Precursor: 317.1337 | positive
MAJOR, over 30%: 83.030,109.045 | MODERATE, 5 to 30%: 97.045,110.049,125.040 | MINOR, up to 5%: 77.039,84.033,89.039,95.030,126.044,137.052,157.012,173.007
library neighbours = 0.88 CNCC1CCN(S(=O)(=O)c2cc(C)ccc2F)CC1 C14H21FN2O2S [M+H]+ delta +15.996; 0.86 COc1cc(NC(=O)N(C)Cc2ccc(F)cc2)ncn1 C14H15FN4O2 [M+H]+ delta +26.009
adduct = [M+H]+
neutral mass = 316.1257
candidate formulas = C14H21FN2O3S (+2.3 ppm), C9H17ClN10O (-3.5 ppm), C10H20N8S2 (+3.8 ppm), C12H18F2N6S (-5.5 ppm), C14H16N6O3 (-6.2 ppm); 51 CHNOPSFCl formulas within 10 ppm
formula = C14H21FN2O3S
precursor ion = C14H22FN2O3S+
fragments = 173.007 C7H6FO2S+, 109.045 C7H6F+, 97.045 C6H6F+
rdbe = 5
smiles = CCC(C)NC(=O)C(C)NS(=O)(=O)c1ccc(C)cc1F
name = N-(butan-2-yl)-2-(2-fluoro-4-methylbenzenesulfonamido)propanamide
instrument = Bruker timsTOF Pro 2
collision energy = 60 eV
ccs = 173.3
